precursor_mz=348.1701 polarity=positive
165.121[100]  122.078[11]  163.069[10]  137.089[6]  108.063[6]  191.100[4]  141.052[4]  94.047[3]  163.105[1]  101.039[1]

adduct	[M+H]+
candidate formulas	C16H21F4N3O (+2.2 ppm), C16H24F3N3S (-4.3 ppm), C15H27Cl2N5 (-4.4 ppm), C19H20F3N3 (+5.4 ppm), C16H27ClFN3S (+8.6 ppm); 48 CHNOPSFCl formulas within 10 ppm
formula	C16H21F4N3O
precursor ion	C16H22F4N3O+
fragments	165.121 C7H15F2N2+; 163.069 C6H9F2N2O+; 122.078 C5H10F2N+
smiles	CC(NC(=O)N1CCCN(CC(F)F)CC1)c1cccc(F)c1F
name	4-(2,2-difluoroethyl)-N-[1-(2,3-difluorophenyl)ethyl]-1,4-diazepane-1-carboxamide
instrument	Bruker timsTOF Pro 2
collision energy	20/40/60 eV combined
ccs	172.0
